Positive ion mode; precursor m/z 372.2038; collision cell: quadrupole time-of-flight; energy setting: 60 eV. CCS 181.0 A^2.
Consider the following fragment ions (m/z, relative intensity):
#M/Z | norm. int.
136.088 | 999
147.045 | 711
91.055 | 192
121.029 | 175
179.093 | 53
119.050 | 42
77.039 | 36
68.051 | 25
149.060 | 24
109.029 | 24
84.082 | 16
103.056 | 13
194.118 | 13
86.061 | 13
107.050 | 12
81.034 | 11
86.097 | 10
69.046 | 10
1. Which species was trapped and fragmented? [M+H]+
2. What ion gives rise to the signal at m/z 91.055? C7H7+
3. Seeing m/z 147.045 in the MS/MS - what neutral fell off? C10H19N5O
4. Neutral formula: C19H25N5O3
5. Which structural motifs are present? urea, benzene ring
6. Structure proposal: CCN(CC1COc2ccccc2O1)C(=O)NC1CCCn2nc(C)nc21
